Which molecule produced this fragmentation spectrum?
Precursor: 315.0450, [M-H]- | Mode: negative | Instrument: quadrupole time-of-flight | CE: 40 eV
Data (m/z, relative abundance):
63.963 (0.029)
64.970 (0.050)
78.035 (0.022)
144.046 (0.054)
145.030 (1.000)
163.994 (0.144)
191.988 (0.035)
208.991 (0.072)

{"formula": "C15H12N2O4S", "smiles": "S(=O)(=O)(NCc1cccnc1)c1ccc2oc(=O)ccc2c1"}
